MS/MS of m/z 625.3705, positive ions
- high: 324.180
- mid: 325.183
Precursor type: [2M+Na]+. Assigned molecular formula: C16H23N5O. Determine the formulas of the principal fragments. 324.180 C16H23N5NaO+. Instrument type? Bruker timsTOF Pro 2. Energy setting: 20 eV. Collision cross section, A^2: 248.6.
